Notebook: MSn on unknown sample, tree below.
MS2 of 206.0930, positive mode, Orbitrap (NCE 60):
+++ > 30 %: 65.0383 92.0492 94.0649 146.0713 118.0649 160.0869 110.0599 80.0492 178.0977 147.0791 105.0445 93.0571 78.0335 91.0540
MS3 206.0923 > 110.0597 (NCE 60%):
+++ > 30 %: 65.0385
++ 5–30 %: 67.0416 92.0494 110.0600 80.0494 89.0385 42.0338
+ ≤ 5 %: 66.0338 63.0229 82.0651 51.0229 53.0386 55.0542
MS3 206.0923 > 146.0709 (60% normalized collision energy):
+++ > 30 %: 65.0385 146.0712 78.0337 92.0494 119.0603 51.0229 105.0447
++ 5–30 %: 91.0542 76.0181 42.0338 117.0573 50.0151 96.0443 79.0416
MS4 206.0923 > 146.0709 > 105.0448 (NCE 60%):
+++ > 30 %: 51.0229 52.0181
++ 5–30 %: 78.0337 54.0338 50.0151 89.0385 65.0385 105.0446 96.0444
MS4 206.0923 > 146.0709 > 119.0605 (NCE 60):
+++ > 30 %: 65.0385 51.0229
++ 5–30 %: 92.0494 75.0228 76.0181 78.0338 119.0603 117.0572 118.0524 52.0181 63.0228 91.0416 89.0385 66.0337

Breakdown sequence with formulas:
C10H12N3O2+ -(C2H4O2)-> C8H8N3+ -(C2H3N)-> C6H5N2+
C10H12N3O2+ -(C2H4O2)-> C8H8N3+ -(CHN)-> C7H7N2+
{"adduct": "[M+H]+", "formula": "C10H11N3O2", "smiles": "Cc1cc(C(=O)O)c2c(C)nn(C)c2n1"}
